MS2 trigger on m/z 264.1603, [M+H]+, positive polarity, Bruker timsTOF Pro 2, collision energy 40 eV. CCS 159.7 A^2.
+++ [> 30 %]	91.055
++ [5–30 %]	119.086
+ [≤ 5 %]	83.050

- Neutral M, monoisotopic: 263.1521
- Molecular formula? C15H21NO3
- Assign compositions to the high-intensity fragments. 119.086 C9H11+; 91.055 C7H7+
- Write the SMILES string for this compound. CCC(C(=O)NC1(CO)CCOC1)c1ccccc1
- Any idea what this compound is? N-[3-(hydroxymethyl)oxolan-3-yl]-2-phenylbutanamide
